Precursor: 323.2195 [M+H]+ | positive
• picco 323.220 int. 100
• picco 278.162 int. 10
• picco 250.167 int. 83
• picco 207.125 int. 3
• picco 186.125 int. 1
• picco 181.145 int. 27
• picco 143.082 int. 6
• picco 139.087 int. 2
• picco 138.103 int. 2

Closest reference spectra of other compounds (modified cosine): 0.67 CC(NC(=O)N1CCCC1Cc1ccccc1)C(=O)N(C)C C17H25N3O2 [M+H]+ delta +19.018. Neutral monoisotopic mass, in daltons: 322.2117. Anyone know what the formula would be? C15H26N6O2. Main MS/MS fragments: 278.162 C13H20N5O2+, 250.167 C12H20N5O+, 181.145 C9H17N4+, 143.082 C6H11N2O2+. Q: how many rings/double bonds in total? 6. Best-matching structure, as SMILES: CC(NC(=O)N1CCn2c(C(C)C)nnc2C1C)C(=O)N(C)C. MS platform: Bruker timsTOF Pro 2. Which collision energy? 20 eV. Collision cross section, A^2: 175.3.
